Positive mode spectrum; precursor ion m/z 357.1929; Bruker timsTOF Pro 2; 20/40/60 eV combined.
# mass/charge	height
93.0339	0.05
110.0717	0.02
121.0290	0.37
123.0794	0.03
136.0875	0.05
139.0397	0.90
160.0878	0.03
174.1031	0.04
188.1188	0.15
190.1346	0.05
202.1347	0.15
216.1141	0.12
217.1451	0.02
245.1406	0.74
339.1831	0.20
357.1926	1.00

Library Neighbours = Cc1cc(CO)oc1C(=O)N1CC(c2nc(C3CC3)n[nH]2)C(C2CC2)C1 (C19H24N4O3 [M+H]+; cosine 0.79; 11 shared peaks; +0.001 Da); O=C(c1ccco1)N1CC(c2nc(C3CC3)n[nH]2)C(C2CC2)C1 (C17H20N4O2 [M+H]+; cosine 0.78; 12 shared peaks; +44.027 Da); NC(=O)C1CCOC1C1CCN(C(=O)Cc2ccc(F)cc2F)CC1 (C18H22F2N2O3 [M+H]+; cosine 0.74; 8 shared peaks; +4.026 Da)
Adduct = [M+H]+
Formula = C19H24N4O3
Fragments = 339.1831 C19H23N4O2+; 245.1406 C13H17N4O+; 216.1141 C12H14N3O+; 202.1347 C12H16N3+; 188.1188 C11H14N3+; 139.0397 C7H7O3+; 136.0875 C7H10N3+; 121.0290 C7H5O2+
Groups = amide, alcohol, pyrrolidine, furan
Smiles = C1(C2CN(C(=O)c3cc(CO)c(C)o3)CC2c2nc(C3CC3)n[nH]2)CC1
